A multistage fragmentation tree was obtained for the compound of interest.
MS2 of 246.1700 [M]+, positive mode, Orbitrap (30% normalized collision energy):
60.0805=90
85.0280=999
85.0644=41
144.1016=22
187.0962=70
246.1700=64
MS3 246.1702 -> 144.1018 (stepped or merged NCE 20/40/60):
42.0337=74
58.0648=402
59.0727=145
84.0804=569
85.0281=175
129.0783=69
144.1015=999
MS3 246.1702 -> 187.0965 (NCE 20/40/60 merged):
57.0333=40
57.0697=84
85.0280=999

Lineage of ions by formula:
C12H24NO4+ -(C5H10O2)-> C7H14NO2+
C12H24NO4+ -(C3H9N)-> C9H15O4+
1. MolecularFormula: C12H24NO4+
2. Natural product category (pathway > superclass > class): Fatty acids / Fatty esters
3. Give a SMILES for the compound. CC(C)CC(=O)OC(CC(=O)O)C[N+](C)(C)C
4. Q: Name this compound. isovaleryl-l-carnitine
